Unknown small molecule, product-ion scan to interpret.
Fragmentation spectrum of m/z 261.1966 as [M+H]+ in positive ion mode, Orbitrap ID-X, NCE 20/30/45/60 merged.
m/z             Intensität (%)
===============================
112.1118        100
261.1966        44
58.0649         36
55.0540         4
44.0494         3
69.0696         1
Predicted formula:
C16H24N2O
Report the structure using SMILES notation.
Cc1cccc(C)c1NC(=O)CN1CCCCCC1
Can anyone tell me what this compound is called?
Pincainide
